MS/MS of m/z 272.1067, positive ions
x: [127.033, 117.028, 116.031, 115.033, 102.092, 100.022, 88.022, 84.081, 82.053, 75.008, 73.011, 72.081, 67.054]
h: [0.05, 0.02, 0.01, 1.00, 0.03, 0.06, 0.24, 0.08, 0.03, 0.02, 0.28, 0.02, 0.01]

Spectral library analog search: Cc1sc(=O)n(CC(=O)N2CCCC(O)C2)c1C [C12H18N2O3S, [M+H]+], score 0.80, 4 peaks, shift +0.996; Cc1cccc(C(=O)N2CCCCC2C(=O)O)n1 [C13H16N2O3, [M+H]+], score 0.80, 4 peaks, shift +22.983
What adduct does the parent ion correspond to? [M+H]+
Formulas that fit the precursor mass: C11H17N3O3S (+1.3 ppm), C10H19ClFNO4 (+2.8 ppm), C8H18FN3O4S (-2.9 ppm), C9H22NO4PS (-4.8 ppm), C11H14FN3O4 (+9.6 ppm); 27 CHNOPSFCl formulas within 10 ppm
Best-fit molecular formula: C11H17N3O3S
Best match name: 2-({[(4-methyl-1,3-thiazol-2-yl)carbamoyl]methyl}amino)pentanoic acid
Proposed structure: Cc1csc(NC(=O)CNC(CCC)C(=O)O)n1
MS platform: Bruker timsTOF Pro 2
Which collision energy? 60 eV
Collision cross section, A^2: 160.0
